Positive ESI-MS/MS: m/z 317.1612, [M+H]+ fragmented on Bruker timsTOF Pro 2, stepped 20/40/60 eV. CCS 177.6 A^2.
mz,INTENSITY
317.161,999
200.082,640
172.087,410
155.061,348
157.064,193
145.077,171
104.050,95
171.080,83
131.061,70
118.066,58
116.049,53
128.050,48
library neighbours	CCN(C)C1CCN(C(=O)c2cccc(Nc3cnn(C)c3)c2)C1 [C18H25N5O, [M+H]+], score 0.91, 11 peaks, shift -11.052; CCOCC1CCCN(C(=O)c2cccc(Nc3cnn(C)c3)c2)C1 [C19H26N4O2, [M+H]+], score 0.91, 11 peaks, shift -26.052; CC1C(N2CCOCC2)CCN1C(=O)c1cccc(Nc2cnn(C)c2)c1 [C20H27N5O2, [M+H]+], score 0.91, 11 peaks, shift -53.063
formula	C16H20N4O3
fragments	200.082 C11H10N3O+, 172.087 C10H10N3+, 155.061 C10H7N2+
smiles	N(C)(C(=O)c1cccc(Nc2cnn(C)c2)c1)C1COCC1O
name	N-[(3R,4S)-4-hydroxyoxolan-3-yl]-N-methyl-3-[(1-methyl-1H-pyrazol-4-yl)amino]benzamide
